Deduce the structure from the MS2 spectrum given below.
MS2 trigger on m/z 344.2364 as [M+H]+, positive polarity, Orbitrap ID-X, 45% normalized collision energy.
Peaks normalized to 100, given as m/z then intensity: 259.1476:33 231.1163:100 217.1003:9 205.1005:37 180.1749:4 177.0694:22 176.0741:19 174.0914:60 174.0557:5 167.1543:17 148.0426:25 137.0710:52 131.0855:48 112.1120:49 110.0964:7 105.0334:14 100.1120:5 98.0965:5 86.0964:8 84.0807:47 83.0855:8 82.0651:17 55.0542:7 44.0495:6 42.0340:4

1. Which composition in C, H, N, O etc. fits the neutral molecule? C17H33N3O2S
2. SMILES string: CC1CC(C)CN(S(=O)(=O)N2CCC(N3CCCCC3)CC2)C1
